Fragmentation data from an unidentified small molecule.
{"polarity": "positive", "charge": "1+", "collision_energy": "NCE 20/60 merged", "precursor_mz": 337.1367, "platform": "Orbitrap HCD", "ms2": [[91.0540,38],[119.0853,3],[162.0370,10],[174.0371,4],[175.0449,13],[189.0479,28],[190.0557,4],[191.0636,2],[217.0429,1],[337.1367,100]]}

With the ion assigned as [M+H]+, the free molecule has mass 337.1367 - 1.0073 = 336.1294.
Taking C20H20N2OS from the 31 candidates at 5 ppm (-0.6 ppm error, RDBE 12).
Given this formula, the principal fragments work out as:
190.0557 C10H10N2S+, loss of C10H11O
189.0479 C10H9N2S+, loss of C10H12O
175.0449 C10H9NS+, loss of C10H12NO
174.0371 C10H8NS+, loss of C10H13NO
162.0370 C9H8NS+, loss of C11H13NO
91.0540 C7H7+, loss of C13H14N2OS; benzyl/tropylium
Candidate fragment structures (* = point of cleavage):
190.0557 *NCc1ccnc(-c2cccs2)c1
189.0479 *NCc1ccnc(-c2cccs2)c1
175.0449 *Cc1ccnc(-c2cccs2)c1
174.0371 *Cc1ccnc(-c2cccs2)c1
ID: CCC(C(=O)NCc1ccnc(-c2cccs2)c1)c1ccccc1  FORMULA: C20H20N2OS
